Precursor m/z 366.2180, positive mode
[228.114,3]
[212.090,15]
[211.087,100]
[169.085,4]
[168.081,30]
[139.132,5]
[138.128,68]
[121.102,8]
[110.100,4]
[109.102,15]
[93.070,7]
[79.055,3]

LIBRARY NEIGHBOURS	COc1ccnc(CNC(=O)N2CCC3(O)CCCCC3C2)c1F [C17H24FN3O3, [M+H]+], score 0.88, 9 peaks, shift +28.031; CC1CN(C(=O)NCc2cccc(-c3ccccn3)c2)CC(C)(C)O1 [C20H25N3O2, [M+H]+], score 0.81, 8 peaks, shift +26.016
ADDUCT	[M+H]+
NEUTRAL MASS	365.2103
FORMULA	C22H27N3O2
FRAGMENTS	211.087 C13H11N2O+, 168.081 C12H10N+, 138.128 C9H16N+
SMILES	O=C(NCc1cccc(-c2ccccn2)c1)N1CCC2(O)CCCCC2C1
INSTRUMENT	Bruker timsTOF Pro 2
COLLISION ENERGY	40 eV
CCS	183.8
